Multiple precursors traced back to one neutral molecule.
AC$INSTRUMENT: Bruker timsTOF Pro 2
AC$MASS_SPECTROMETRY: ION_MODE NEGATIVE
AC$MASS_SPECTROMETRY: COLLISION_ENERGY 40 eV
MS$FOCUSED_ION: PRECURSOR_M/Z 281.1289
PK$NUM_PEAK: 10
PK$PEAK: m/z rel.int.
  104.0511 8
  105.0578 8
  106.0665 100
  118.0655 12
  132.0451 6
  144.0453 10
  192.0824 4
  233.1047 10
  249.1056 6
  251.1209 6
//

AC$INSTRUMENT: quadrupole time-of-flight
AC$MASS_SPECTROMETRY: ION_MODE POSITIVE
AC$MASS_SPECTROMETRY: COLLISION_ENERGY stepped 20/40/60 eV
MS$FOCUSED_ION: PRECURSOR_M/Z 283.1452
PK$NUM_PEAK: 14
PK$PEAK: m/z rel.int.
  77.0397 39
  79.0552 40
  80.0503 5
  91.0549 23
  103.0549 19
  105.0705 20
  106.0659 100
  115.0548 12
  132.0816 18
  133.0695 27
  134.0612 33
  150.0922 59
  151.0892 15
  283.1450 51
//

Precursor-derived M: 282.1362 from 281.1289 as [M-H]-, 282.1379 from 283.1452 as [M+H]+.
Q: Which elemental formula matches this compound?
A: C17H18N2O2
Q: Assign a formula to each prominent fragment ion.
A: from the [M-H]- precursor, 144.0453 C9H6NO-, 118.0655 C8H8N-, 106.0665 C7H8N-, 105.0578 C7H7N-, 104.0511 C7H6N-
Q: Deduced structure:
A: O=C(NC1(c2ccccc2)COC1)c1[nH]ccc1C1CC1
